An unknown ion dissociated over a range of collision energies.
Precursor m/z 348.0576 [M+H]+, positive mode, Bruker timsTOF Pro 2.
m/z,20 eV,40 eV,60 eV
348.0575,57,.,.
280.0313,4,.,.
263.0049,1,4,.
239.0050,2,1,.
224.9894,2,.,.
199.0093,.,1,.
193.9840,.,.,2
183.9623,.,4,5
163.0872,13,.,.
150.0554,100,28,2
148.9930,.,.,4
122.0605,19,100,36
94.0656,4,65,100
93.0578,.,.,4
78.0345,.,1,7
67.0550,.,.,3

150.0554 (C8H8NO2+) is most intense at low collision energy but is overtaken by 94.0656 (C6H8N+) at high collision energy.
List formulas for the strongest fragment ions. 163.0872 C9H11N2O+; 150.0554 C8H8NO2+; 122.0605 C7H8NO+; 94.0656 C6H8N+
What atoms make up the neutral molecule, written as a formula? C16H14ClN3O2S
What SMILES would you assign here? Cc1nc(C2CC2)oc1C(=O)N(C)c1nc2cc(Cl)ccc2s1
